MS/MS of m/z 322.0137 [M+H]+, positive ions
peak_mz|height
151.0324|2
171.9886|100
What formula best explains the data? C13H11N3OS3. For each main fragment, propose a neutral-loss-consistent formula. 171.9886 C6H6NOS2+. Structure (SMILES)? Cc1csc(SCC(=O)Nc2nc3ccccc3s2)n1. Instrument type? Orbitrap ID-X. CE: 15% (normalized).
